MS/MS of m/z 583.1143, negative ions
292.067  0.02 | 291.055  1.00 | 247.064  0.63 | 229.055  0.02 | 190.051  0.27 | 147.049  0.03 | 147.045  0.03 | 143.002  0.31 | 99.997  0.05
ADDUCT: [2M-H]-
NEUTRAL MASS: 292.0615
FORMULA: C14H13ClN2O3
FRAGMENTS: 247.064 C13H12ClN2O-; 190.051 C10H8NO3-; 143.002 C5H4ClN2O-
SMILES: O=C(NC(Cc1ccccc1)C(=O)O)c1cc(Cl)c[nH]1
INSTRUMENT: Bruker timsTOF Pro 2
COLLISION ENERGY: 40 eV
CCS: 231.6
